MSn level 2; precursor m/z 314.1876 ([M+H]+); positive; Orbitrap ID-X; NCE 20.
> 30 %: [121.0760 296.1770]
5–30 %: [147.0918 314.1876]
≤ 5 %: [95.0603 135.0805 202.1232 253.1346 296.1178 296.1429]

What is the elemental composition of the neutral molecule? C18H23N3O2. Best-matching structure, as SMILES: COc1ccc(C(O)CN2CCN(c3ccccn3)CC2)cc1. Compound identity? 1-(4-METHOXYPHENYL)-2-[4-(PYRIDIN-2-YL)PIPERAZIN-1-YL]ETHAN-1-OL.
